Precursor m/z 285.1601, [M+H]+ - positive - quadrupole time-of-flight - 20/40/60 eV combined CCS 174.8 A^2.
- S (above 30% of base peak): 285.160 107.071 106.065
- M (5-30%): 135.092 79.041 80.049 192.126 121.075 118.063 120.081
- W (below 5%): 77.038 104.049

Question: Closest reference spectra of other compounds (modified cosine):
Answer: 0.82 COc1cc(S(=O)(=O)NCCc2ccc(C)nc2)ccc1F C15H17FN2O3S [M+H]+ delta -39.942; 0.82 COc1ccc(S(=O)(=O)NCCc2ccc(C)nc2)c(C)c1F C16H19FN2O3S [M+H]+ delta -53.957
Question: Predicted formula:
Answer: C17H20N2O2
Question: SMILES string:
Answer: CCC(NC(=O)C(C)Oc1ccccc1)c1ccncc1
